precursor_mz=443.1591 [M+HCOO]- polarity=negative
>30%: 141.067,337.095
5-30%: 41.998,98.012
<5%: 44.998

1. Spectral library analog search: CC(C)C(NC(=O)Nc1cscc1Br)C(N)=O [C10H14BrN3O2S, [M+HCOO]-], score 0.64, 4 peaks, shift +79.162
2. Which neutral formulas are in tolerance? C19H27ClN2O5 (+0.1 ppm), C23H21F3N2O (+0.8 ppm), C16H29F2N2O3PS (+1.1 ppm), C20H22F4N2O2 (-2.1 ppm), C20H23ClN6O (-3.2 ppm); 65 CHNOPSFCl formulas within 5 ppm
3. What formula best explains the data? C19H27ClN2O5
4. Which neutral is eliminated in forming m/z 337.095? C4H10O3
5. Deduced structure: COC(=O)CC(NC(=O)C(NC(=O)OC(C)C)C(C)C)c1ccc(Cl)cc1
6. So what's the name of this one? (S,S)-Valifenalate
7. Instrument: Orbitrap ID-X, MSn scans merged into one pseudo-MS2
8. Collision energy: merged NCE 15/20/40/60
